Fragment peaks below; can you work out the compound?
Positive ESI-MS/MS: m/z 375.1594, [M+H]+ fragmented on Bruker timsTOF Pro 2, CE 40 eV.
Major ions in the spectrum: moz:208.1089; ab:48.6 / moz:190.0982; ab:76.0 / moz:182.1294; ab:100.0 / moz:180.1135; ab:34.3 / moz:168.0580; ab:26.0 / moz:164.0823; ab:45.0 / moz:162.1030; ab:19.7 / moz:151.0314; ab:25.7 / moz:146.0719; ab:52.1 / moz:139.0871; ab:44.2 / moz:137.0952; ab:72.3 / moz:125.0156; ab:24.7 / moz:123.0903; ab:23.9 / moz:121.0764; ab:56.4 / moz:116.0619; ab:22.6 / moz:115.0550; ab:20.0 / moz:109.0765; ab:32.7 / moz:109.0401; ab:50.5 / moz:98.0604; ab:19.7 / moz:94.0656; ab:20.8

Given [M+H]+, one obtains M = 375.1594 - 1.0073 = 374.1521 Da.
formula_candidates=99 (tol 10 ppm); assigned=C19H23ClN4O2; error=+3.1 ppm; rdbe=10
Here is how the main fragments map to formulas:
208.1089 C10H14N3O2+, loss of C9H10ClN
190.0982 C10H12N3O+, loss of C9H12ClNO
182.1294 C9H16N3O+, loss of C10H8ClNO
164.0823 C8H10N3O+, loss of C11H14ClNO
146.0719 C8H8N3+, loss of C11H16ClNO2
121.0764 C7H9N2+, loss of C12H15ClN2O2
109.0401 C5H5N2O+, loss of C14H19ClN2O
Pretty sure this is N-[(1R,2S)-2-(4-chlorophenyl)cyclopropyl]-2-methyl-2-(1-methyl-1H-pyrazol-4-yl)morpholine-4-carboxamide, C19H23ClN4O2, SMILES Cn1cc(C2(C)CN(C(=O)NC3CC3c3ccc(Cl)cc3)CCO2)cn1.
